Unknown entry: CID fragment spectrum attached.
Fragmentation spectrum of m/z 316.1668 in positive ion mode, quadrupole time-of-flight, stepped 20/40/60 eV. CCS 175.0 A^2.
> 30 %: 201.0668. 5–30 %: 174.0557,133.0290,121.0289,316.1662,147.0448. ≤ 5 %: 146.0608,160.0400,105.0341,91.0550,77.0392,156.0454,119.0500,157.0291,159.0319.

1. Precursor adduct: [M+H]+
2. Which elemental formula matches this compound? C17H21N3O3
3. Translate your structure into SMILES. CC1COCCN(C(=O)c2ccccc2Oc2cnn(C)c2)C1
